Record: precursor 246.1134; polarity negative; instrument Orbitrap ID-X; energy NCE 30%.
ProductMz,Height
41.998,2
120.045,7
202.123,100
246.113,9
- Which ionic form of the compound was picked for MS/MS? [M-H]-
- Suggest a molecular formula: C14H17NO3
- Exercise: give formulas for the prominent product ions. 202.123 C13H16NO-; 120.045 C7H6NO-
- Canonical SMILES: CC1(C(=O)O)CCCN(C(=O)c2ccccc2)C1
